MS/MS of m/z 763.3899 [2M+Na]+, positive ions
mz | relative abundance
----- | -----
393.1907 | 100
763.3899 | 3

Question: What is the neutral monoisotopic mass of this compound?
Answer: 370.2005
Question: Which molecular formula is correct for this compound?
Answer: C20H26N4O3
Question: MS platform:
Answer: Bruker timsTOF Pro 2
Question: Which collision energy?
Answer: stepped 20/40/60 eV
Question: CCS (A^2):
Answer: 273.1
